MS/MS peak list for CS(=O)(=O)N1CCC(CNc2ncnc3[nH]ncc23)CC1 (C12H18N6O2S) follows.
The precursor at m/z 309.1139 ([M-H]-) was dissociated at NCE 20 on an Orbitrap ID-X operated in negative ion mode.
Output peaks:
strong (>30%): 309.1140 [C12H17N6O2S-]
medium (5-30%): 231.1363 [C11H15N6-] 134.0472 [C5H4N5-]
weak (<5%): 174.0595 [C7H12NO2S-]
